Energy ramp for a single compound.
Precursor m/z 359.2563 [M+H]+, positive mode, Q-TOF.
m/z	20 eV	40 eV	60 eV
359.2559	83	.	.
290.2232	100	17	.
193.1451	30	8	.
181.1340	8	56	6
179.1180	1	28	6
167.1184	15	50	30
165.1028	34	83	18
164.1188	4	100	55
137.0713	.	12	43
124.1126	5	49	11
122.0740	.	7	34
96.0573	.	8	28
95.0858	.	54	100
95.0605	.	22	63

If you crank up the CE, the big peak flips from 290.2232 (C17H28N3O+) to 95.0858 (C7H11+).
1. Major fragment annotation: 290.2232 C17H28N3O+; 193.1451 C10H17N4+; 181.1340 C10H17N2O+; 179.1180 C10H15N2O+; 167.1184 C9H15N2O+; 165.1028 C9H13N2O+; 164.1188 C9H14N3+; 137.0713 C7H9N2O+
2. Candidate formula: C19H30N6O
3. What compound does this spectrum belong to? [cyclohexyl(4H-1,2,4-triazol-3-yl)methyl]({[(2R,3S)-2-(1-methyl-1H-pyrazol-5-yl)oxan-3-yl]methyl})amine
4. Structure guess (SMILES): Cn1nccc1C1OCCCC1CNC(c1nnc[nH]1)C1CCCCC1
